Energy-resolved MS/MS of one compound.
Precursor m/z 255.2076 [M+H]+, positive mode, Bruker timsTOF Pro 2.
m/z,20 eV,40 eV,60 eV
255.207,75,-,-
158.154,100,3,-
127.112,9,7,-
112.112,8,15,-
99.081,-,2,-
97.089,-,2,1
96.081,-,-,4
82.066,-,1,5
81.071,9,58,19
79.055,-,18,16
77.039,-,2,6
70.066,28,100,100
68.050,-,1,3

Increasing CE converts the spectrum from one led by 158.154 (C9H20NO+) to one led by 70.066 (C4H8N+).
{"fragments": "158.154 C9H20NO+; 112.112 C7H14N+; 81.071 C6H9+; 79.055 C6H7+; 70.066 C4H8N+", "formula": "C14H26N2O2", "smiles": "CCOC1CC(N(C)C(=O)C2CCCN2)C1(C)C"}
